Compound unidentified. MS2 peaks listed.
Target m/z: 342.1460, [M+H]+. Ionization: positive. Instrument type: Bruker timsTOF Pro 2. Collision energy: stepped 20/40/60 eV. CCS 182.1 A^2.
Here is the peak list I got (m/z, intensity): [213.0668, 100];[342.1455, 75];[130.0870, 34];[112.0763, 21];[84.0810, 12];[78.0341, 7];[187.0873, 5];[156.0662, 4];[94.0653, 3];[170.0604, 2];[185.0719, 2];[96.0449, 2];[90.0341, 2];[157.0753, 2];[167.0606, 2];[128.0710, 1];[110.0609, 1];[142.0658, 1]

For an [M+H]+ ion, the uncharged species has mass 342.1460 - 1.0073 = 341.1387 Da.
Candidate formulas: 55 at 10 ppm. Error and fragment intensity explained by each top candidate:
C11H19N9O2S +1.4 ppm, 100%
C16H24NO5P -1.4 ppm, 98%
C9H21FN7O4P +3.1 ppm, 99%
C18H19N3O4 +3.4 ppm, 100%
Fragment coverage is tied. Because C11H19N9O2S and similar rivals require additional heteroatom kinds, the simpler C18H19N3O4 is chosen (+3.4 ppm; RDBE 11).
Major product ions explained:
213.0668 C12H9N2O2+, loss of C6H11NO2
130.0870 C6H12NO2+, loss of C12H8N2O2
112.0763 C6H10NO+, loss of C12H10N2O3
84.0810 C5H10N+, loss of C13H10N2O4; tetrahydropyridinium (piperidine type)
78.0341 C5H4N+, loss of C13H16N2O4
Confirmed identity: 1-{[3-(pyridin-2-yloxy)phenyl]carbamoyl}piperidine-4-carboxylic acid, C18H19N3O4, O=C(O)C1CCN(C(=O)Nc2cccc(Oc3ccccn3)c2)CC1
